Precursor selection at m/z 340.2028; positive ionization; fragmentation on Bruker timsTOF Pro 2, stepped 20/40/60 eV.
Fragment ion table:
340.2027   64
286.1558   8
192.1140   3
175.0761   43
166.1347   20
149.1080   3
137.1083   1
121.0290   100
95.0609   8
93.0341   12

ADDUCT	[M+H]+
FORMULA	C20H25N3O2
SMILES	O=C(c1ccc(OCC2CC2)cc1)N1CCC(Cc2cnn(C)c2)C1
NAME	4-({1-[4-(cyclopropylmethoxy)benzoyl]pyrrolidin-3-yl}methyl)-1-methyl-1H-pyrazole
